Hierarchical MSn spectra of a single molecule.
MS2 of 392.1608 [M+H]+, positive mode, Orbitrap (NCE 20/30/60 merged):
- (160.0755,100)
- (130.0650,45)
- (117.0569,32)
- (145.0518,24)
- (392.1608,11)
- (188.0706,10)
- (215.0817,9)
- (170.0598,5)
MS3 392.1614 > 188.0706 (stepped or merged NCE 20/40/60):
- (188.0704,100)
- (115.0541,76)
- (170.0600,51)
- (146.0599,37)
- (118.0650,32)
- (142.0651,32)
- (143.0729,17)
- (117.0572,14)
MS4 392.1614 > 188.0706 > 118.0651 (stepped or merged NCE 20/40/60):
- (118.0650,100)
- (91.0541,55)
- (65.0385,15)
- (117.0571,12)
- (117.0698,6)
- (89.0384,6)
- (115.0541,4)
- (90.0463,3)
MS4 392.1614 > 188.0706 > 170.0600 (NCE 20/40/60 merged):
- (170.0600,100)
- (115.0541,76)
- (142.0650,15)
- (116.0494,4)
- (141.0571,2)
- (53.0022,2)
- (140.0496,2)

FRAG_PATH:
C22H22N3O4+ -(C11H12N2O2)-> C11H10NO2+ -(C3H2O2)-> C8H8N+
C22H22N3O4+ -(C11H12N2O2)-> C11H10NO2+ -(H2O)-> C11H8NO+
{"formula": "C22H21N3O4", "smiles": "COc1ccc2c(ccn2CC(=O)NC(Cc2c[nH]c3ccccc23)C(=O)O)c1"}
